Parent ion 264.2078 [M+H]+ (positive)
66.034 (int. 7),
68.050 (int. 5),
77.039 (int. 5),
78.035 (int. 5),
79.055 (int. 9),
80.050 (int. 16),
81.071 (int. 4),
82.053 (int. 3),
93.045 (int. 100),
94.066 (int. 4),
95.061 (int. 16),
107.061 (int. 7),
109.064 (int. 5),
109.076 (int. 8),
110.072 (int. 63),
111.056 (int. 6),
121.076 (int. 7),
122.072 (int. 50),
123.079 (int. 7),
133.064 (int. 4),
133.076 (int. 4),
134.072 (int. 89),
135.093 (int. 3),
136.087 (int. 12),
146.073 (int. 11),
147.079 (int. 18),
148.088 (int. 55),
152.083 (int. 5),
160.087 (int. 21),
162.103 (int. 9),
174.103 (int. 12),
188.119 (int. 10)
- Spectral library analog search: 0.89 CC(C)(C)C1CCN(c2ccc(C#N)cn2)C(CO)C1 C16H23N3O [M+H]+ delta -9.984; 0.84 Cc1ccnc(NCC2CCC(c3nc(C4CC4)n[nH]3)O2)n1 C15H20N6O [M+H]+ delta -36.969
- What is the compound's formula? C15H25N3O
- SMILES: Cc1ccnc(N2CC(C(C)(C)C)CCC2CO)n1
- Instrument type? Bruker timsTOF Pro 2
- Collision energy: 60 eV
- CCS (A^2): 164.6
